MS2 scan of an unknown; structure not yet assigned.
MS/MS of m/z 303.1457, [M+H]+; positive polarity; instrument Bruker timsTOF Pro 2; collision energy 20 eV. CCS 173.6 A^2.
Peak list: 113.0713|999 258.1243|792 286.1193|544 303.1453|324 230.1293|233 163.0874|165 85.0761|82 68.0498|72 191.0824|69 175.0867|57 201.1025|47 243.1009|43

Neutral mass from [M+H]+: 303.1457 - 1.0073 = 302.1384 Da.
Formula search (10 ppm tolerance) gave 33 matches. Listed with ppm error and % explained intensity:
C10H21F3N4OS -1.3 ppm, 84%
C15H18N4O3 +1.8 ppm, 100%
C11H22F3N2O2P +4.4 ppm, 91%
C10H19ClN8O +4.6 ppm, 98%
Chosen: C15H18N4O3. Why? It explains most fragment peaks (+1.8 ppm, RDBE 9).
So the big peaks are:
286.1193 C15H16N3O3+, loss of ammonia (H3N)
258.1243 C14H16N3O2+, loss of formamide (or NH3 + CO) (CH3NO)
230.1293 C13H16N3O+, loss of C2H3NO2
163.0874 C9H11N2O+, loss of C6H8N2O2
113.0713 C5H9N2O+, loss of C10H10N2O2
Structural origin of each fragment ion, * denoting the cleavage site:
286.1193 *C(=O)C1(NCc2nc(-c3ccc(C)c(OC)c3)no2)CC1
258.1243 *C1(NCc2nc(-c3ccc(C)c(OC)c3)no2)CC1
230.1293 *c1cc(-c2noc(CNC3(*)CC3)n2)ccc1C
113.0713 *CNC1(C(N)=O)CC1
Conclusion: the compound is COc1cc(-c2noc(CNC3(C(N)=O)CC3)n2)ccc1C, formula C15H18N4O3.
